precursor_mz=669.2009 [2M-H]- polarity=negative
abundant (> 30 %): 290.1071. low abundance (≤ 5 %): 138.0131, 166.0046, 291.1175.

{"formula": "C16H18ClN3O3", "rdbe": "9", "groups": "carboxylic acid; amide; benzene ring; pyrazole; aryl chloride", "smiles": "Cc1nn(C)c(C)c1CC(=O)NC(C(=O)O)c1ccc(Cl)cc1", "instrument": "Bruker timsTOF Pro 2", "collision_energy": "40 eV", "ccs": "247.7"}
